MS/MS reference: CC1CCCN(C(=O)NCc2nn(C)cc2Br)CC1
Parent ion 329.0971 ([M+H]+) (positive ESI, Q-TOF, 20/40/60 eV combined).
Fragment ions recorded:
m/z:140.1079 ab:100
m/z:329.0977 ab:86
m/z:172.9717 ab:67
m/z:114.1285 ab:37
m/z:84.0818 ab:16
m/z:215.9772 ab:12
m/z:98.0985 ab:11
m/z:97.1020 ab:9
CCS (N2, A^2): 169.8
